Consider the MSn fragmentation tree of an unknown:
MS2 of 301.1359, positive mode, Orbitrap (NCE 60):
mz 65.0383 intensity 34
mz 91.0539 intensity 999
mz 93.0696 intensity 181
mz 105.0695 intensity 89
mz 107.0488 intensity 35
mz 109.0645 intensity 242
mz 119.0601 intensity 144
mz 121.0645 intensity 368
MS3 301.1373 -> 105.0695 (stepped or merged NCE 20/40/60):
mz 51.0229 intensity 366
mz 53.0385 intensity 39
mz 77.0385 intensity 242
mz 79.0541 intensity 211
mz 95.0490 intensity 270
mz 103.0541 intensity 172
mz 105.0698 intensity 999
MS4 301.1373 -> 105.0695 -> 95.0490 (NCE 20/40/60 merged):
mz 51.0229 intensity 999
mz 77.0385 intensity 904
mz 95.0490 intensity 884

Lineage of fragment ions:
C17H21N2OS+ -(C9H12N2OS)-> C8H9+
1. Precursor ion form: [M+H]+
2. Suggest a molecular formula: C17H20N2OS
3. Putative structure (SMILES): COc1ccccc1CNC(=S)NCCc1ccccc1
